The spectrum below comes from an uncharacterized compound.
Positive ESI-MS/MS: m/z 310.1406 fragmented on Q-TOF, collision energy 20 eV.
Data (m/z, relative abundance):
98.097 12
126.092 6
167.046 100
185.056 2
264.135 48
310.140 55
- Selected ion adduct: [M+H]+
- What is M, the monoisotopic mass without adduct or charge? 309.1325
- Fragment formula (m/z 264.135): C13H18N3O3+
- Losses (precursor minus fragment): CH2O2 (formic acid (or H2O + CO)) to 264.135
- State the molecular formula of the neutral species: C14H19N3O5
- Substructures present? carboxylic acid, amide, pyrrolidine, pyrimidine
- Write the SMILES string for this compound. CCC1(C(=O)O)CCN(C(=O)c2cn(C)c(=O)n(C)c2=O)C1
